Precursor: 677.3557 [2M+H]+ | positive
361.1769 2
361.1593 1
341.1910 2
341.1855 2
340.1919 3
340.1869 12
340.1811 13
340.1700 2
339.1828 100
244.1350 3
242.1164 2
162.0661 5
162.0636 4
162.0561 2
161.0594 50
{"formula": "C19H22N4O2", "fragments": "339.1828 C19H23N4O2+; 161.0594 C10H9O2+", "groups": "amide, benzene ring, piperidine", "name": "N-{1-[4-(prop-2-en-1-yloxy)benzoyl]piperidin-4-yl}pyridazin-3-amine", "smiles": "C=CCOc1ccc(C(=O)N2CCC(Nc3cccnn3)CC2)cc1", "instrument": "Bruker timsTOF Pro 2", "collision_energy": "40 eV", "ccs": "266.1"}
